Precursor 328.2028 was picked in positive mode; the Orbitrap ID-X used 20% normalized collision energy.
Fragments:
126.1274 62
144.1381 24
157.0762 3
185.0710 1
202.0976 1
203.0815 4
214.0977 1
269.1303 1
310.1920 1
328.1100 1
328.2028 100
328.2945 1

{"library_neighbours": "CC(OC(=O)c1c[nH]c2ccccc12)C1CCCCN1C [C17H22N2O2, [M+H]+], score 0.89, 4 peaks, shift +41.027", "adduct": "[M+H]+", "formula": "C19H25N3O2", "smiles": "CCC1(CO)CCN(C(=O)Cc2ccn(-c3ccccc3)n2)CC1"}
